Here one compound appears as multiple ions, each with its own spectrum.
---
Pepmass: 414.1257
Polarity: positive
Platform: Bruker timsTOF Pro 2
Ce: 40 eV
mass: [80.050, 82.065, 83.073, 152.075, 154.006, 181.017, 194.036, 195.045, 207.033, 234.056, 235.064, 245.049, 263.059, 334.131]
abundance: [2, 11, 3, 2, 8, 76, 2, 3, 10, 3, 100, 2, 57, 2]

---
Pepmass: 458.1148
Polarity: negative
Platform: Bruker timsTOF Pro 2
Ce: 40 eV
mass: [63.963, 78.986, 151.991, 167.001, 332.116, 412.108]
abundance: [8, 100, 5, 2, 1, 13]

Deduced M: 413.1184 from 414.1257 as [M+H]+, 413.1166 from 458.1148 as [M+HCOO]-.
FORMULA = C18H24ClN3O4S
FRAGMENTS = from the [M+H]+ precursor, 263.059 C13H12ClN2O2+; 235.064 C12H12ClN2O+; 207.033 C10H8ClN2O+; 181.017 C8H6ClN2O+; 82.065 C5H8N+
SMILES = CC(C)(CNC(=O)C1CCN(c2noc3ccc(Cl)cc23)CC1)S(C)(=O)=O
